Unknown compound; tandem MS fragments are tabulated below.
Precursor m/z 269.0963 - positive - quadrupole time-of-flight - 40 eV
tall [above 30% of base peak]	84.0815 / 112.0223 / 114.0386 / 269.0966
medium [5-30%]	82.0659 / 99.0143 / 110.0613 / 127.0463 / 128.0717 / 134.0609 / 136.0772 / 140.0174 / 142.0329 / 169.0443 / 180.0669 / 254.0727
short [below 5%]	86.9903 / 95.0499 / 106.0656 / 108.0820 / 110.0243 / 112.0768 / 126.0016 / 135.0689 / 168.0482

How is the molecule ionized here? [M+H]+
Based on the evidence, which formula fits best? C12H16N2O3S
Can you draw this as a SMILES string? CCc1ncc(C(=O)N2CCC(C)(C(=O)O)C2)s1
